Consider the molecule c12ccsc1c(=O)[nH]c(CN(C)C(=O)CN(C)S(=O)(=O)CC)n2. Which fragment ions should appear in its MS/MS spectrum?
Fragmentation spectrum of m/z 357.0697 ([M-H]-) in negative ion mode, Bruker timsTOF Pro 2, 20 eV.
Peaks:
93.002   18 C2H5O2S-;
194.040   100 C8H8N3OS-;
263.061   69 C11H11N4O2S-;
265.075   6 C11H13N4O2S-;
357.070   62 C13H17N4O4S2-
CCS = 179.7
